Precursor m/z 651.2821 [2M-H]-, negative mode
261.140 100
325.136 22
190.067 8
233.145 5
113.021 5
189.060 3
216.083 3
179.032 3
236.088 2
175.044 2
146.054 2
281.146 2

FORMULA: C16H20F2N2O3
FRAGMENTS: 261.140 C15H18FN2O-; 233.145 C14H18FN2-; 113.021 C6H3F2-
SMILES: CN(C)CCN(CC(=O)O)C(=O)C1CC1c1cccc(F)c1F
INSTRUMENT: Bruker timsTOF Pro 2
COLLISION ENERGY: 60 eV
CCS: 244.8
